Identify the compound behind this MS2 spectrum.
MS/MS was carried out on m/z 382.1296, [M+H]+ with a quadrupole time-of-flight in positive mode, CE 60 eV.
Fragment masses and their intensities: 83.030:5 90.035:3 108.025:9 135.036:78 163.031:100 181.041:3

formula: C17H15F4N5O
smiles: O=C(c1nc2ccccn2c1F)N1CCC(n2ccc(C(F)(F)F)n2)CC1
name: 1-{3-fluoroimidazo[1,2-a]pyridine-2-carbonyl}-4-[3-(trifluoromethyl)-1H-pyrazol-1-yl]piperidine
